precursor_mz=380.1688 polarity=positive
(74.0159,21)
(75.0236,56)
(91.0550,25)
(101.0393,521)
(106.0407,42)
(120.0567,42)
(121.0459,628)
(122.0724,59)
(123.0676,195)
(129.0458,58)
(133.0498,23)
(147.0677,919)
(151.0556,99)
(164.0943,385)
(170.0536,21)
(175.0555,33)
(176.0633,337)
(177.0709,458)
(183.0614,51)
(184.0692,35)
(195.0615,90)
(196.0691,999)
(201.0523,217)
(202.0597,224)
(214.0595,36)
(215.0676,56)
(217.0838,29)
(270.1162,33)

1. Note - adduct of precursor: [M+H]+
2. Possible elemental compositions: C17H31Cl2N3S (-0.1 ppm), C21H19F2N5 (+1.8 ppm), C11H26FN3O10 (+3.4 ppm), C20H23F2NO4 (+5.3 ppm), C17H28Cl2FN3O (+5.7 ppm); 77 CHNOPSFCl formulas within 10 ppm
3. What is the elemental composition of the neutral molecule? C21H19F2N5
4. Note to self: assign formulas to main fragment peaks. 177.0709 C14H9+; 164.0943 C7H10N5+; 147.0677 C7H7N4+; 121.0459 C8H6F+; 101.0393 C8H5+
5. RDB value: 14
6. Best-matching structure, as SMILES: n1cc2c(NC(Cc3cccc(F)c3)c3cccc(F)c3)nc(C)nc2n1C
7. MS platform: Bruker timsTOF Pro 2
8. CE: 60 eV
9. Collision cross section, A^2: 189.8
